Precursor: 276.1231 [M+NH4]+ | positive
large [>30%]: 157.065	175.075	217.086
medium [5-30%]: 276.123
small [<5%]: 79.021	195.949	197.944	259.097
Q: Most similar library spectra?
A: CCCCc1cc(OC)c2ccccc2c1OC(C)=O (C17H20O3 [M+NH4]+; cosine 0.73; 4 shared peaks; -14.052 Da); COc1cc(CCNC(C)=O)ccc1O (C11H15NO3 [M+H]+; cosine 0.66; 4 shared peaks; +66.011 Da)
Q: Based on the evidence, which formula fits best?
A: C15H14O4
Q: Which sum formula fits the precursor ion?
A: C15H18NO4+
Q: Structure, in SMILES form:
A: CC(=O)Oc1cc(C)c(OC(C)=O)c2ccccc12
Q: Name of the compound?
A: Acetomenaphthone
Q: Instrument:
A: Orbitrap ID-X
Q: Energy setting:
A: 15% (normalized)
